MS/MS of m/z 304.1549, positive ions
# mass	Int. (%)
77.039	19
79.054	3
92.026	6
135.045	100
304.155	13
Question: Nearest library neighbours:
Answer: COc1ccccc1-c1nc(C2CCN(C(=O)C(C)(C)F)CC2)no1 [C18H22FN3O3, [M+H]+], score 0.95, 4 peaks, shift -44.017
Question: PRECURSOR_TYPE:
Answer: [M+H]+
Question: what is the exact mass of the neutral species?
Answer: 303.1471
Question: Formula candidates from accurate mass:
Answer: C17H21NO4 (+1.9 ppm), C11H23F2NO6 (-5.7 ppm), C10H18FN7O3 (+7.0 ppm), C7H23Cl2N9 (+7.5 ppm), C15H20F3NO2 (+9.9 ppm); 23 CHNOPSFCl formulas within 10 ppm
Question: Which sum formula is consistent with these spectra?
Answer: C17H21NO4
Question: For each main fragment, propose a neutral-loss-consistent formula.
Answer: 135.045 C8H7O2+, 92.026 C6H4O+, 77.039 C6H5+
Question: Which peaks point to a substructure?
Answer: 135.045 = methylenedioxybenzyl or methoxybenzoyl, 77.039 = phenyl
Question: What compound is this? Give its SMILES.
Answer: COc1ccccc1C(=O)N1CCC(C(=O)O)C2CCCC21
Question: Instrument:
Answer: Bruker timsTOF Pro 2
Question: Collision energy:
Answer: stepped 20/40/60 eV
Question: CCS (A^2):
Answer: 168.5
